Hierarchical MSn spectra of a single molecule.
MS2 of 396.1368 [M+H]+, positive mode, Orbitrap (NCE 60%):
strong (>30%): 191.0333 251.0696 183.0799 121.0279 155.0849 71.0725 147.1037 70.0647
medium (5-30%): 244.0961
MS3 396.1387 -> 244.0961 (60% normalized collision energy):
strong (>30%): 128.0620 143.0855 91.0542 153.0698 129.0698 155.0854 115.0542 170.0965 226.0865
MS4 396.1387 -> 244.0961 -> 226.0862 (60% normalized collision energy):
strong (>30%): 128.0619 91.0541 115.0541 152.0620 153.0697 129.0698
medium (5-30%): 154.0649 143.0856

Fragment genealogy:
C21H22N3O3S+ -(C7H8N2S)-> C14H14NO3+ -(H2O)-> C14H12NO2+
{"formula": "C21H21N3O3S", "smiles": "CCC(CC(c1ccccc1)c1c(O)c2ccccc2oc1=O)=NNC(N)=S"}
